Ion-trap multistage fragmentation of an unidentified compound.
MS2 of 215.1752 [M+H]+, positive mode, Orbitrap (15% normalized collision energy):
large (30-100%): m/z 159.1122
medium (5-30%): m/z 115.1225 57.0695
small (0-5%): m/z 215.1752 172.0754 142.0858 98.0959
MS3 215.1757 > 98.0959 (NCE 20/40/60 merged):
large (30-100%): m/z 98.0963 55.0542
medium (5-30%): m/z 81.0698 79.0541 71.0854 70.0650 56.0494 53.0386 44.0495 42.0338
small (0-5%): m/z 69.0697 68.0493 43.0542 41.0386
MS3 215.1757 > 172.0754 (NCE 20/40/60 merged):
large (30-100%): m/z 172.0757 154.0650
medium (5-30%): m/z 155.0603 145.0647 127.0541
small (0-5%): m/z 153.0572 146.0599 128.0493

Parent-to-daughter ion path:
C11H23N2O2+ -(C5H11NO2)-> C6H12N+
C11H23N2O2+ -(H13NO)-> C11H10NO+
Question: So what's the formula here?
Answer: C11H22N2O2
Question: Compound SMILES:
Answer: C1CN(C(=O)OC(C)(C)C)CC(C)(C)N1
